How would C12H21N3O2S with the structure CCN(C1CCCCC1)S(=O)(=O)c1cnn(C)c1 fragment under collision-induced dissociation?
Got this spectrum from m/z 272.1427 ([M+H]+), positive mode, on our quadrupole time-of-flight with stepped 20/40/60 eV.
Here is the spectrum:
<masses>79.9801 81.0447 82.0525 83.0603 108.0116 117.9960 126.1282 145.0069 147.0227 190.0648 192.0605 272.1430</masses>
<heights>0.18 0.07 0.04 0.35 0.03 0.05 0.07 0.11 0.03 0.42 0.03 1.00</heights>
<ann>"" "C4H5N2+" "C4H6N2+" "C4H7N2+" "C2H6NO2S+" "C3H4NO2S+" "C8H16N+" "C4H5N2O2S+" "" "C6H12N3O2S+" "C9H10N3S+" "C12H22N3O2S+"</ann>
CCS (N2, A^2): 167.3
